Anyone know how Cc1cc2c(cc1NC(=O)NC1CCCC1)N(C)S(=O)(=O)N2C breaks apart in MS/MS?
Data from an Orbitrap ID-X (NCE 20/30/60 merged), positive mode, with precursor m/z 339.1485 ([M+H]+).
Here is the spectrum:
+++ (>30%)	339.149 [C15H23N4O3S+],86.096 [C5H12N+],136.099 [C8H12N2+],121.076 [C7H9N2+]
++ (5-30%)	228.080 [C9H14N3O2S+],148.087 [C8H10N3+],135.091 [C8H11N2+],164.118 [C9H14N3+],149.094 [C8H11N3+],123.091,163.086 [C9H11N2O+],190.097 [C10H12N3O+]
